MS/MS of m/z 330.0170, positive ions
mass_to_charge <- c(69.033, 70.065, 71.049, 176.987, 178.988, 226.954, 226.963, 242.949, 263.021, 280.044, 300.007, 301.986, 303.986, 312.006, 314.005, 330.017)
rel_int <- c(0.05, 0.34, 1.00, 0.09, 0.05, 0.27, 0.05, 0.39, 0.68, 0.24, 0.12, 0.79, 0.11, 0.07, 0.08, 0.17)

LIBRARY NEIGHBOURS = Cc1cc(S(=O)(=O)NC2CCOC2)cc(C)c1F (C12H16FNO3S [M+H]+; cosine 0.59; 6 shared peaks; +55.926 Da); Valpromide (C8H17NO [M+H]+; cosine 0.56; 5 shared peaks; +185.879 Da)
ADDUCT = [M+H]+
FORMULA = C11H11ClF3NO3S
GROUPS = sulfonamide; benzene ring; trifluoromethyl; aryl chloride
NAME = 4-chloro-N-(oxolan-3-yl)-3-(trifluoromethyl)benzene-1-sulfonamide
SMILES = O=S(=O)(NC1CCOC1)c1ccc(Cl)c(C(F)(F)F)c1
INSTRUMENT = Bruker timsTOF Pro 2
COLLISION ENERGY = 20 eV
CCS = 164.0
